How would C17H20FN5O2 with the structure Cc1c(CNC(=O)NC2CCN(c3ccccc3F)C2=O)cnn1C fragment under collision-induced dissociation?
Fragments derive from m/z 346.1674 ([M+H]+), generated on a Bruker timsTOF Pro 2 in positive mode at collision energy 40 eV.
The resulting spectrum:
97.0767:7 109.0762:100 124.0565:18 152.0822:7 178.0676:5 193.0770:3 221.0724:6
Collision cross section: 179.6
